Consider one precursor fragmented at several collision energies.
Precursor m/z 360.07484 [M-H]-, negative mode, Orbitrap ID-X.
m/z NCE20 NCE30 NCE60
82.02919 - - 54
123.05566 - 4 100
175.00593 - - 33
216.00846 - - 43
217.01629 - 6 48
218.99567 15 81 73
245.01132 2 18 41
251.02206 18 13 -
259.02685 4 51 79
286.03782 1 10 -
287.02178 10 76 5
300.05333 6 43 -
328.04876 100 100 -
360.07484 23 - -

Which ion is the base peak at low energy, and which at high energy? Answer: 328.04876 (C16H11ClN3O3-) and 123.05566 (C6H7N2O-), respectively.
Question: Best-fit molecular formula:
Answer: C17H16ClN3O4
Question: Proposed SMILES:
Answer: COC(=O)c1c(NCc2c(C)noc2C)c2cccc(Cl)c2[nH]c1=O
